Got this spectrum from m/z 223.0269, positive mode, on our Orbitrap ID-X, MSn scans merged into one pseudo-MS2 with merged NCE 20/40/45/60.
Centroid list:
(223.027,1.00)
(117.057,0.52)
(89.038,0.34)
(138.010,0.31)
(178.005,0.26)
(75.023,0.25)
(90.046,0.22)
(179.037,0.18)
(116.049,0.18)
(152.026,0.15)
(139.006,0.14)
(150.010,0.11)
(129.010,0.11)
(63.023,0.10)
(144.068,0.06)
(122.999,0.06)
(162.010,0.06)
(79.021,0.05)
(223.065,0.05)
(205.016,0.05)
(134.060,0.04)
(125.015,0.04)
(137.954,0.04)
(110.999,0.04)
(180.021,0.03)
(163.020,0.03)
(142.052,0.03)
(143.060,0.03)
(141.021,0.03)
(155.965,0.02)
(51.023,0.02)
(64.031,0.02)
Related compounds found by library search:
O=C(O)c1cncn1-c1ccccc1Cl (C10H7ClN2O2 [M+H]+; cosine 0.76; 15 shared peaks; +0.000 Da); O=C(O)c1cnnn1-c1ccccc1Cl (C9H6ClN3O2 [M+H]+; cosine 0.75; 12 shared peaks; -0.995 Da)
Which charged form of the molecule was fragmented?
[M+H]+
What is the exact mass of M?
222.0196
Molecular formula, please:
C10H7ClN2O2
Which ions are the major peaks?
179.037 C9H8ClN2+, 144.068 C9H8N2+, 75.023 C6H3+
Hallmark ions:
125.015 = chlorobenzyl
Predicted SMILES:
O=C(O)c1cnn(-c2ccccc2Cl)c1
